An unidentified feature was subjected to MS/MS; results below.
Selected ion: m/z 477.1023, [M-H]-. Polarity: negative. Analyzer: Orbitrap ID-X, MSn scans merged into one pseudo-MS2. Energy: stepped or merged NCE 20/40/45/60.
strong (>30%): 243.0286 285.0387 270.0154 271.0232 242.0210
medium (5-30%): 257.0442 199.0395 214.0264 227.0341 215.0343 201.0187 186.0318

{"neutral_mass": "478.1111", "precursor_ion": "C22H21O12-", "formula": "C22H22O12", "rdbe": "12", "smiles": "COc1cc(-c2oc3cc(O)cc(O)c3c(=O)c2OC2OC(CO)C(O)C(O)C2O)ccc1O", "name": "Isorhamnetin 3-galactoside", "reported_from": "Ginkgo biloba, Brassica rapa and 66 more"}
